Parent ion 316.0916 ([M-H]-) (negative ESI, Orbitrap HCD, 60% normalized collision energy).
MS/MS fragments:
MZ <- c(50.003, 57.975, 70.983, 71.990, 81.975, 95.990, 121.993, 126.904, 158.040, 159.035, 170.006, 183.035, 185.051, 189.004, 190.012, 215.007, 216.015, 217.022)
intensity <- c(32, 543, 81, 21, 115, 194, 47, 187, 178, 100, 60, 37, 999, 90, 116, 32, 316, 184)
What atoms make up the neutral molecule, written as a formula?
C16H16FN3OS
Inferred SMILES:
c1cc(F)ccc1-c1cn2c(C(=O)NC(C)(C)C)csc2n1
